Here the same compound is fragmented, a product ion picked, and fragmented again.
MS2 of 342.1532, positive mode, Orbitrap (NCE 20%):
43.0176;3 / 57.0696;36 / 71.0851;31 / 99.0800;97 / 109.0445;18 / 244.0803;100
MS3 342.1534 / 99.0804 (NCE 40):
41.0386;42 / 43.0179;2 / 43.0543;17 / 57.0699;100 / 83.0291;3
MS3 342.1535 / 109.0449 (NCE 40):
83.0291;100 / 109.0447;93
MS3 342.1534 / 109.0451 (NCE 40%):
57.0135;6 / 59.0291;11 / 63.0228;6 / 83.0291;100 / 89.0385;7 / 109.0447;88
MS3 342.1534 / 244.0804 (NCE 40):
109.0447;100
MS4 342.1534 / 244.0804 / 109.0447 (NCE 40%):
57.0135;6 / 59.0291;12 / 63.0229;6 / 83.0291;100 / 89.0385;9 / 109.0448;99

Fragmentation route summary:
C17H25FNO3S+, minus C11H14FNO2S gives C6H11O+
C17H25FNO3S+, minus C10H19NO3S gives C7H6F+
C17H25FNO3S+, minus C10H19NO3S gives C7H6F+
C17H25FNO3S+, minus C6H10O gives C11H15FNO2S+, minus C4H9NO2S gives C7H6F+
adduct	[M+H]+
formula	C17H24FNO3S
smiles	CC(C)(C)CC(=O)N(Cc1ccccc1F)C1CCS(=O)(=O)C1
